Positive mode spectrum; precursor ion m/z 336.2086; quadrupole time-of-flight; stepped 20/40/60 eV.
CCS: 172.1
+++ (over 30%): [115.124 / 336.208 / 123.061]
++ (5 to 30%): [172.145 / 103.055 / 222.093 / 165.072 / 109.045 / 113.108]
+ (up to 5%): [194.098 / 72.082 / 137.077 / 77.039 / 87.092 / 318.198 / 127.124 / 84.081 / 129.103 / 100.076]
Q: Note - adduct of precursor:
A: [M+H]+
Q: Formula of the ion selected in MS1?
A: C18H27FN3O2+
Q: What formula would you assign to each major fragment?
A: 222.093 C12H13FNO2+, 172.145 C8H18N3O+, 165.072 C10H10FO+, 123.061 C8H8F+, 115.124 C6H15N2+
Q: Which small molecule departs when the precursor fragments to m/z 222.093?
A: C6H14N2
Q: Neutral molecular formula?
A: C18H26FN3O2
Q: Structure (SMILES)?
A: CCN1CCN(C(=O)CNC(=O)CC(C)c2ccccc2F)CC1
